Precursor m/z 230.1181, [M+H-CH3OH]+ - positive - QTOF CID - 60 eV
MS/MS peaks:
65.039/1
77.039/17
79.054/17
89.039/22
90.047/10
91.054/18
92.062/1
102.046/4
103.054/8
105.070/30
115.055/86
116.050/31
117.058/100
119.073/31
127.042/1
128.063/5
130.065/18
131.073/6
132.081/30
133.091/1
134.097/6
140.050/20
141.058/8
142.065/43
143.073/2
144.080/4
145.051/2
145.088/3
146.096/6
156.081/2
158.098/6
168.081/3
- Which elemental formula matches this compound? C15H19NO3
- Propose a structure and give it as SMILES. COC(=O)CCCC(=O)N1CCc2cc(C)ccc21
